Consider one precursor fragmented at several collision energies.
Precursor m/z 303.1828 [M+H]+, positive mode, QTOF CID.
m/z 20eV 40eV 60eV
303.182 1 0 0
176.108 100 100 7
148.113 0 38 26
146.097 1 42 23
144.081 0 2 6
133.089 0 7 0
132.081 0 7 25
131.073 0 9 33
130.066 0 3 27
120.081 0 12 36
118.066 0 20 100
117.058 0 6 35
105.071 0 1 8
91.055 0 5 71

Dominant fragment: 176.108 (C11H14NO+) at low energy, 118.066 (C8H8N+) at high energy.
fragments	176.108 C11H14NO+; 148.113 C10H14N+; 146.097 C10H12N+; 132.081 C9H10N+; 131.073 C9H9N+; 130.066 C9H8N+; 120.081 C8H10N+; 118.066 C8H8N+
formula	C16H22N4O2
smiles	Cc1nnc(CN(C)Cc2ccccc2N2CCOCC2)o1
